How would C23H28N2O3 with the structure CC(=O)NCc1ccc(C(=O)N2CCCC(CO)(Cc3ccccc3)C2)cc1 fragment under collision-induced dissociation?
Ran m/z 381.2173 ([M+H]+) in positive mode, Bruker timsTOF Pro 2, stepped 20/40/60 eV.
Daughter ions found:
| m/e | norm. int. |
| :--- | :--- |
| 381.218 | 61 |
| 363.206 | 4 |
| 188.144 | 4 |
| 176.071 | 100 |
| 148.076 | 5 |
| 134.060 | 19 |
| 116.050 | 3 |
| 106.065 | 19 |
| 105.034 | 3 |
| 91.055 | 4 |
| 89.039 | 10 |
| 79.054 | 4 |
| 77.039 | 3 |
Ion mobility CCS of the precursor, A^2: 198.8
